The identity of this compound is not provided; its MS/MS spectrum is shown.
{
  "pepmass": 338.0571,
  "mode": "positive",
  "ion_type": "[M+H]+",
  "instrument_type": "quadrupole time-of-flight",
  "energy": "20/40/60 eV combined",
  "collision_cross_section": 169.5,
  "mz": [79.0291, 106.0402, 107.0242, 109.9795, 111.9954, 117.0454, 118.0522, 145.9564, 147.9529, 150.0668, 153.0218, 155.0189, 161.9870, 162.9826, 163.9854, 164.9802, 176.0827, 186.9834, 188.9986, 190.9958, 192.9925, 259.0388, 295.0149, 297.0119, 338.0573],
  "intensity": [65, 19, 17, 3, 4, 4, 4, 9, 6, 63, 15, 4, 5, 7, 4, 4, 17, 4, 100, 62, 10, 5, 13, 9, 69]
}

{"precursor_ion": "C14H14Cl2N5O+", "formula": "C14H13Cl2N5O", "rdbe": "10", "groups": "amide, pyridine, piperazine, aryl chloride", "smiles": "O=C(c1cnccn1)N1CCN(c2ncc(Cl)cc2Cl)CC1"}
